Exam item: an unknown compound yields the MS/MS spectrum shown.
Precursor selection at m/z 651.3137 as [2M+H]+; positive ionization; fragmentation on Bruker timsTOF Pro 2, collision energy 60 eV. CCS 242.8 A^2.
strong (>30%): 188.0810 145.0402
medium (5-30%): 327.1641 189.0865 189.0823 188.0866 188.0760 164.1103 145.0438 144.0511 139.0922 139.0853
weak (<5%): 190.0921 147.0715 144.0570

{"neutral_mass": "325.1539", "precursor_ion": "C34H39N10O4+", "fragments": "188.0810 C10H10N3O+; 145.0402 C8H5N2O+; 144.0570 C8H6N3+; 139.0853 C7H11N2O+", "formula": "C17H19N5O2", "rdbe": "11", "groups": "amide; benzene ring; morpholine; pyrazole", "smiles": "Cc1n[nH]c(C)c1C1COCCN1C(=O)c1cccc2cn[nH]c12"}
